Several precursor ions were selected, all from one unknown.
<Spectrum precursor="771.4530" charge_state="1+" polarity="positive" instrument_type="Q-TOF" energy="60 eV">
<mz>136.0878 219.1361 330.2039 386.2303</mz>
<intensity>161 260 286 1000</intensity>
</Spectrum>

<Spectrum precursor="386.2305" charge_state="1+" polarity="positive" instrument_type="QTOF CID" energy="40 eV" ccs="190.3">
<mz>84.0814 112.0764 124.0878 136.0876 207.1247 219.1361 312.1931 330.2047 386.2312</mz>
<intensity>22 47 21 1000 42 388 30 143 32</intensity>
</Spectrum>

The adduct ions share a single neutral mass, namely 385.2229 from 771.4530 as [2M+H]+, 385.2232 from 386.2305 as [M+H]+.
1. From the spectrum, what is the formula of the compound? C19H27N7O2
2. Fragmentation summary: from the [M+H]+ precursor, 330.2047 C16H24N7O+; 219.1361 C10H15N6+; 207.1247 C10H15N4O+; 136.0876 C7H10N3+; 112.0764 C6H10NO+
3. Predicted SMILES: CCC(=O)N1CCCC(C(=O)Nc2cnn(Cc3nnc4n3CCCC4)c2)C1
